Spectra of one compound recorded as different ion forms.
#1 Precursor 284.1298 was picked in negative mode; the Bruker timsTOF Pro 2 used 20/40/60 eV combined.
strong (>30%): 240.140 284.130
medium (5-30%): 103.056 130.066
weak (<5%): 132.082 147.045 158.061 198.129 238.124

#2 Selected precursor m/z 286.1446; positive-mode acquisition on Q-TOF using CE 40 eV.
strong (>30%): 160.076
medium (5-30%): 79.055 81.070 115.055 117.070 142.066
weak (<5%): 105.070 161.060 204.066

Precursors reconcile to 285.1371 from 284.1298 as [M-H]-, 285.1373 from 286.1446 as [M+H]+.
1. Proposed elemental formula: C17H19NO3
2. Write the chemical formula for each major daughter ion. from the [M-H]- precursor, 240.140 C16H18NO-, 198.129 C14H16N-, 147.045 C9H7O2-, 130.066 C9H8N-, 103.056 C8H7-
3. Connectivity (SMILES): C1Cc2cccc(C(=O)O)c2CN1C(=O)C1CC=CCC1
